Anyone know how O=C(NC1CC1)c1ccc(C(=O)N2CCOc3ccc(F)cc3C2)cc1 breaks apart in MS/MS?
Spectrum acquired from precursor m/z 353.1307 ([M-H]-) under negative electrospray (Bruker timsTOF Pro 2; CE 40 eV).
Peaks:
over 30%: 146.0611 / 270.0939
5 to 30%: 111.0252 / 119.0498 / 124.0326 / 132.0438 / 137.0407 / 160.0766 / 166.0671 / 174.0553 / 202.0865 / 242.0622
CCS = 193.3
